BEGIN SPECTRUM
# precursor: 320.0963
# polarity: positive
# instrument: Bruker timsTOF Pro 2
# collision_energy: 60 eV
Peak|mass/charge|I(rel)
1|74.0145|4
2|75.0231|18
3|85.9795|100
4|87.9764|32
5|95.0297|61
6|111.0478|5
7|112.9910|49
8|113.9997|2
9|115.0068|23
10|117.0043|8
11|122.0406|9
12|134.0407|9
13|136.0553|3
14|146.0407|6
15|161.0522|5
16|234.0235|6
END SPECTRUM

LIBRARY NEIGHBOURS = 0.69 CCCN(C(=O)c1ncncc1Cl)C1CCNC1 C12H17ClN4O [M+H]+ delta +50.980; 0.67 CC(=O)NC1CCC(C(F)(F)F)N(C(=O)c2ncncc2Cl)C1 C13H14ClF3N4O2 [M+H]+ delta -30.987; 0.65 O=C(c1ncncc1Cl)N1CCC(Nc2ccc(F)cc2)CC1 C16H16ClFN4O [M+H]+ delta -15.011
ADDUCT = [M+H]+
CANDIDATE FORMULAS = C16H15ClFN3O (+0.8 ppm), C14H14FN5OS (-4.0 ppm), C11H15ClF5N3 (+4.9 ppm), C19H11F2N3 (-9.7 ppm); 56 CHNOPSFCl formulas within 10 ppm
FORMULA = C16H15ClFN3O
FRAGMENTS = 234.0235 C11H6ClFN3+; 146.0407 C9H5FN+; 134.0407 C8H5FN+; 122.0406 C7H5FN+; 111.0478 C6H6FN+; 95.0297 C6H4F+; 75.0231 C6H3+
SMILES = O=C(c1ncncc1Cl)N(c1ccc(F)cc1)C1CCCC1
